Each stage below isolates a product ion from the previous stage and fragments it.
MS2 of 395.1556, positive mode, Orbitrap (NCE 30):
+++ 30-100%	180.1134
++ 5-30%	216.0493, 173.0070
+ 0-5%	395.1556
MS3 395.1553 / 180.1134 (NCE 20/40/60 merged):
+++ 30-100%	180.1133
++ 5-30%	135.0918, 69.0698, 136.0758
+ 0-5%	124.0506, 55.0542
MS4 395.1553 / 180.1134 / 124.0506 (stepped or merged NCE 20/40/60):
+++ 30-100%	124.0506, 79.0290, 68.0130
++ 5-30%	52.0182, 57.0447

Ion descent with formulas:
C18H24FN4O3S+, minus C9H10FNO2S gives C9H14N3O+, minus C4H8 gives C5H6N3O+
Anyone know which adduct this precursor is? [M+H]+
Which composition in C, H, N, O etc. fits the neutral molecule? C18H23FN4O3S
Tentative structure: Cc1cc(S(=O)(=O)NCCOc2cc(N3CCCCC3)ncn2)ccc1F
